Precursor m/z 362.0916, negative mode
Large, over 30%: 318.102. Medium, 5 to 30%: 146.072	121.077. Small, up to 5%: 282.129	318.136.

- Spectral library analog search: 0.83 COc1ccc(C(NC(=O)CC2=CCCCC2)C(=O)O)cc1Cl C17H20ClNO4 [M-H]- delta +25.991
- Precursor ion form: [M-H]-
- Formulas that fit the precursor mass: C17H18ClN3O4 (+0.8 ppm), C12H19Cl2N7O2 (+3.2 ppm), C10H20F3N5O2S2 (-6.0 ppm), C13H28Cl2NO2PS (+9.2 ppm); 110 CHNOPSFCl formulas within 10 ppm
- Suggest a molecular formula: C17H18ClN3O4
- Interpreted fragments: 318.102 C16H17ClN3O2-, 146.072 C8H8N3-, 121.077 C7H9N2-
- Please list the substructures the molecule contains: carboxylic acid, amide, methoxy, benzene ring, pyrazole, aryl chloride
- SMILES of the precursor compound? COc1ccc(C(NC(=O)c2cnn3c2CCCC3)C(=O)O)cc1Cl
- Instrument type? Bruker timsTOF Pro 2
- CE: 20 eV
- CCS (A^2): 247.2
